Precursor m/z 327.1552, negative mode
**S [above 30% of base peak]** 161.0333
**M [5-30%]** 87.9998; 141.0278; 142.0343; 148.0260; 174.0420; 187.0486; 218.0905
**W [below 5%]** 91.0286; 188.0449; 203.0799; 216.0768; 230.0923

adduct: [M-H]-
candidate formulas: C14H19F3N6 (+0.4 ppm), C11H20N8O4 (+5.3 ppm), C11H28N4O3S2 (+6.7 ppm); 44 CHNOPSFCl formulas within 10 ppm
formula: C14H19F3N6
precursor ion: C14H18F3N6-
fragments: 230.0923 C10H11F3N3-, 218.0905 C9H11F3N3-, 188.0449 C7H5F3N3-, 187.0486 C8H6F3N2-, 174.0420 C7H5F3N2-, 161.0333 C6H4F3N2-, 148.0260 C5H3F3N2-, 141.0278 C6H3F2N2-
smiles: CCn1ncnc1CN1CCCC(c2ncc(C(F)(F)F)[nH]2)C1
name: 1-[(1-ethyl-1H-1,2,4-triazol-5-yl)methyl]-3-[5-(trifluoromethyl)-1H-imidazol-2-yl]piperidine
instrument: Bruker timsTOF Pro 2
collision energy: 60 eV
ccs: 180.6
